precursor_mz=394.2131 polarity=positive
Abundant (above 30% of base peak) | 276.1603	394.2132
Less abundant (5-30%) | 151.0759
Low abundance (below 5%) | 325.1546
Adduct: [M+H]+
Neutral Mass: 393.2052
Candidate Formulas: C23H27N3O3 (+1.5 ppm), C14H32N7O2PS (-4.5 ppm), C18H25F2N7O (-7.7 ppm); 61 CHNOPSFCl formulas within 10 ppm
Formula: C23H27N3O3
Precursor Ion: C23H28N3O3+
Fragments: 276.1603 C16H22NO3+, 151.0759 C9H11O2+
Name: 4-{[2-(1H-1,3-benzodiazol-2-yl)pyrrolidin-1-yl]methyl}-2-ethoxyphenyl propanoate
Smiles: CCOc1cc(CN2CCCC2c2nc3ccccc3[nH]2)ccc1OC(=O)CC
Instrument: Bruker timsTOF Pro 2
Collision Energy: 20 eV
Ccs: 188.2
